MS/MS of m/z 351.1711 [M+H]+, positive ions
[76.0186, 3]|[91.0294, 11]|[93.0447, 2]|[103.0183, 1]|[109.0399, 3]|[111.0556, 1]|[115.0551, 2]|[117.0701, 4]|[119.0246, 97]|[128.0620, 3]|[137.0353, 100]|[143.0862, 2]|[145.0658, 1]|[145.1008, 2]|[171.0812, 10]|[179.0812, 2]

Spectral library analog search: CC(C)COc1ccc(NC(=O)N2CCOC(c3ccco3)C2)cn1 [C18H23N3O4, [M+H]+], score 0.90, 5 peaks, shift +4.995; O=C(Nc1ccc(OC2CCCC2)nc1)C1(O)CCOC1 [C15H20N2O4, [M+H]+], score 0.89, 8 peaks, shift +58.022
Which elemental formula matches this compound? C21H22N2O3
Compute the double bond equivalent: 12
Anyone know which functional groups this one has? amide, benzene ring, pyridine, furan
Structure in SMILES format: CCCn1cc(NC(=O)Cc2coc3cc4c(cc23)CCC4)ccc1=O
Compound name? 2-{5H,6H,7H-indeno[5,6-b]furan-3-yl}-N-(6-oxo-1-propyl-1,6-dihydropyridin-3-yl)acetamide
Instrument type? Bruker timsTOF Pro 2
Energy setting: 60 eV
Collision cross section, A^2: 192.5
